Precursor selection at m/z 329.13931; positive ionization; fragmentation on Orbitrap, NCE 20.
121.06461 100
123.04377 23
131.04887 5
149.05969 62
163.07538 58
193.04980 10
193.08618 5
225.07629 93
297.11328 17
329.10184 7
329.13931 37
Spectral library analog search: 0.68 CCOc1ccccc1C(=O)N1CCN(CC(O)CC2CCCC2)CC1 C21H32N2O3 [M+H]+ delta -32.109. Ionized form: [M+H-H2O]+. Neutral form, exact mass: 346.1416. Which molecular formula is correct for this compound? C19H22O6. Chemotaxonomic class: Phenylpropanoids and polyketides > Diarylheptanoids > Linear diarylheptanoids. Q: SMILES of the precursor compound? O=C(CCc1ccc(O)c(O)c1)CCC(O)Cc1ccc(O)c(O)c1.
